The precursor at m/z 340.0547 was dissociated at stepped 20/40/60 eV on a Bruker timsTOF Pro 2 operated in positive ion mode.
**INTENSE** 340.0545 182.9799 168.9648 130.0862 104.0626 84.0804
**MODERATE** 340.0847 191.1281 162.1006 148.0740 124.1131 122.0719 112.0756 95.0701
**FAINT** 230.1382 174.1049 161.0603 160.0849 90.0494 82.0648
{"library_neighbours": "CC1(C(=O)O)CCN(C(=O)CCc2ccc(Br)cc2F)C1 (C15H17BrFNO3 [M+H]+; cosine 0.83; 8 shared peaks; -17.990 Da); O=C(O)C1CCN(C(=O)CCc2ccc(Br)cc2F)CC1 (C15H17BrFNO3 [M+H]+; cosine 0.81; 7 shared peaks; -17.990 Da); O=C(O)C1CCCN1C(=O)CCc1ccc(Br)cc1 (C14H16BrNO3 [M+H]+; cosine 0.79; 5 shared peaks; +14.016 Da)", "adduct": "[M+H]+", "formula": "C15H18BrNO3", "smiles": "c1cc(Br)ccc1CCC(=O)N1CCC(C(=O)O)CC1", "name": "1-[3-(4-bromophenyl)propanoyl]piperidine-4-carboxylic acid"}
